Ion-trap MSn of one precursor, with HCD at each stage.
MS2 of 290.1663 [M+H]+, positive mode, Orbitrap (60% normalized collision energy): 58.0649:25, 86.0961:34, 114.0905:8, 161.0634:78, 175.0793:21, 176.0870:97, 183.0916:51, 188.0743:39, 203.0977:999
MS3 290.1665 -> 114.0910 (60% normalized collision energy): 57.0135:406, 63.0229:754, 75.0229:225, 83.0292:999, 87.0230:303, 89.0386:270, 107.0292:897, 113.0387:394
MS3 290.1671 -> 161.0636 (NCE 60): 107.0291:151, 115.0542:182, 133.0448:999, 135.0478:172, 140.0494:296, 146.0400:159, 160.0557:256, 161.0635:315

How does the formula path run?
C16H21FN3O+ -(C10H9FN2)-> C6H12NO+
C16H21FN3O+ -(C6H13N2O)-> C10H8FN+
1. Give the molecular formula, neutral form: C16H20FN3O
2. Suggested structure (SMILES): CCN(C)C(=O)C(C)Nc1cc(C)nc2ccc(F)cc12
